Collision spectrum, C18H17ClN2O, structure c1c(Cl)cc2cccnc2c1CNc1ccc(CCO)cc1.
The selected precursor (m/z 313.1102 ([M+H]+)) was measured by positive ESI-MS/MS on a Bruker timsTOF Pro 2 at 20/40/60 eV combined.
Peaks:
over 30% | 141.0581 [C10H7N+] 176.0268 [C10H7ClN+] 313.1102 [C18H18ClN2O+]
5 to 30% | 106.0657 [C7H8N+] 120.0816 [C8H10N+] 140.0503 [C10H6N+] 295.0994 [C18H16ClN2+]
up to 5% | 114.0470 [C9H6+]
CCS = 175.8
